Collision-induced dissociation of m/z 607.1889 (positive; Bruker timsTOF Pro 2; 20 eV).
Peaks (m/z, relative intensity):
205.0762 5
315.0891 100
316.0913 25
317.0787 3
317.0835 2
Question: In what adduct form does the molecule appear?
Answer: [2M+Na]+
Question: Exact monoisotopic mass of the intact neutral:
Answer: 292.0994
Question: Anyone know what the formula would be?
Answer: C13H16N4O2S
